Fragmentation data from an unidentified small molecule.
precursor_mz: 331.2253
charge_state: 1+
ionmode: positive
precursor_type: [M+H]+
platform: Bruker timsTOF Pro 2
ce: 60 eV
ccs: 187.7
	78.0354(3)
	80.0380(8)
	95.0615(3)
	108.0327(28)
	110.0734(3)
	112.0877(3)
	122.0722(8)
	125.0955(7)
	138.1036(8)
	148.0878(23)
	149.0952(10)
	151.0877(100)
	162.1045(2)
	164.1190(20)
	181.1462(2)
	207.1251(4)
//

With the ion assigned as [M+H]+, the free molecule has mass 331.2253 - 1.0073 = 330.2180.
Searched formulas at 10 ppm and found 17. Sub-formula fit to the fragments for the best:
C14H27FN6O2 +0.2 ppm, 100%
C15H31N4O2P -1.3 ppm, 100%
C17H26N6O +3.7 ppm, 100%
C14H30N6OS -6.5 ppm, 88%
Tie-break: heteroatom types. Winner C17H26N6O (+3.7 ppm, RDBE 8); runner-up C14H27FN6O2 needs more element kinds.
Top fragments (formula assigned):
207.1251 C10H15N4O+, loss of C7H12N2
164.1190 C9H14N3+, loss of C8H13N3O
151.0877 C8H11N2O+, loss of C9H16N4
148.0878 C8H10N3+, loss of C9H17N3O
138.1036 C7H12N3+, loss of C10H15N3O
122.0722 C6H8N3+, loss of C11H19N3O
112.0877 C5H10N3+, loss of C12H17N3O
95.0615 C5H7N2+, loss of C12H20N4O
80.0380 C4H4N2+, loss of C13H23N4O
Assign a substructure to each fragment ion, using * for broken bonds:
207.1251 *C(=O)NC1CCc2nnc(C(C)C)n2C1
164.1190 *C1CCc2nnc(C(C)C)n2C1
151.0877 *C(=O)c1cc(CC(C)C)n[nH]1
112.0877 *c1nnc(C(C)C)n1*
Hence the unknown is CC(C)Cc1cc(C(=O)NC2CCc3nnc(C(C)C)n3C2)[nH]n1, corresponding to C17H26N6O.
